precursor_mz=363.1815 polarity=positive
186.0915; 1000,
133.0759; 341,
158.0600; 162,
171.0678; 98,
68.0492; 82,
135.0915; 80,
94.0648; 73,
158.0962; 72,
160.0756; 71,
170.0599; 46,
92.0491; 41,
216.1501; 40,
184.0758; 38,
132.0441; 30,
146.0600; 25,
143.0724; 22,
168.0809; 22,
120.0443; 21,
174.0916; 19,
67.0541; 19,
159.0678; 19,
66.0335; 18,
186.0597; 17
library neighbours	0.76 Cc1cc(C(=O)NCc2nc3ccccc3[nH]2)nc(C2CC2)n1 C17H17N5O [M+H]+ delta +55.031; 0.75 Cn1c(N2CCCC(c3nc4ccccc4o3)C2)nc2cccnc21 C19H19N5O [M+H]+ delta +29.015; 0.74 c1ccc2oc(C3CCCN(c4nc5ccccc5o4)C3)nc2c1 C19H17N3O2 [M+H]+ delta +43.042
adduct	[M+H]+
neutral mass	362.1743
formula	C21H22N4O2
smiles	Cc1cc(C(=O)N2CCCC(c3nc4ccccc4o3)C2)nc(C2CC2)n1
instrument	Orbitrap ID-X
collision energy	60% (normalized)
